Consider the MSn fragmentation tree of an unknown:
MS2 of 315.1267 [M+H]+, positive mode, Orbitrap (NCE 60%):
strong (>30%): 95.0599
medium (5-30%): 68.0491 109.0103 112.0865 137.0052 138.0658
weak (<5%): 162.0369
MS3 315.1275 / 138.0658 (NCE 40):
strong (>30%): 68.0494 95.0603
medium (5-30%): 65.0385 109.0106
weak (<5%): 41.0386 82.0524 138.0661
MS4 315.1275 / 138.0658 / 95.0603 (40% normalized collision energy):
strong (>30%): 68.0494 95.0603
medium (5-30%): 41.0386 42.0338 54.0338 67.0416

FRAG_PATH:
C16H19N4OS+, minus C10H11NS gives C6H8N3O+, minus CHNO gives C5H7N2+
Question: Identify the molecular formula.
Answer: C16H18N4OS
Question: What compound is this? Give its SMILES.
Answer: O=C(CC(c1ccsc1)n1cccc1)NCCc1cnc[nH]1
